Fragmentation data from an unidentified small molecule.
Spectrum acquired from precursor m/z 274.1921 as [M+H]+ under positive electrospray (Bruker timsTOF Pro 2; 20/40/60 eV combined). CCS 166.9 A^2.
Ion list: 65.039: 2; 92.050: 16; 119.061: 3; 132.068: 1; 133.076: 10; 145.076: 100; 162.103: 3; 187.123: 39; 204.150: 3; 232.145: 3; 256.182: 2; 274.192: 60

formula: C16H23N3O
groups: amide; benzene ring; imidazole
smiles: CC(C)C(=O)NCCc1nc2ccccc2n1C(C)C
name: 2-methyl-N-{2-[1-(propan-2-yl)-1H-1,3-benzodiazol-2-yl]ethyl}propanamide
